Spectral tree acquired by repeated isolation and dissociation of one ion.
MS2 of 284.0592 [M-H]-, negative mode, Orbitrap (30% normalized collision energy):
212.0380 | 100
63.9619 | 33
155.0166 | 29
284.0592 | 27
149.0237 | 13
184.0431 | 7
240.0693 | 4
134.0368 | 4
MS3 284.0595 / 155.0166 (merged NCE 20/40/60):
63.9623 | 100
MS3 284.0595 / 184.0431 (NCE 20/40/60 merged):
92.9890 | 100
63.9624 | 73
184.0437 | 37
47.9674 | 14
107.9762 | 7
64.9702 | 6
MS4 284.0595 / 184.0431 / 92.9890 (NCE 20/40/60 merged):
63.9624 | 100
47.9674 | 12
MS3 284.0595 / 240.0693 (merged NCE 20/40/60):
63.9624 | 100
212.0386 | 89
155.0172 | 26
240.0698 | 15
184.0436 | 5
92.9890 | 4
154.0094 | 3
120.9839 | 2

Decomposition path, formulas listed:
C12H14NO5S-, minus C5H7NO3 gives C7H7O2S-
C12H14NO5S-, minus C4H4O3 gives C8H10NO2S-, minus C7H7 gives CH3NO2S-
C12H14NO5S-, minus CO2 gives C11H14NO3S-
Q: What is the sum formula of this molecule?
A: C12H15NO5S
Q: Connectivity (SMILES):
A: O=S(=O)(Cc1cccc(C(=O)O)c1)N1CCC(O)C1
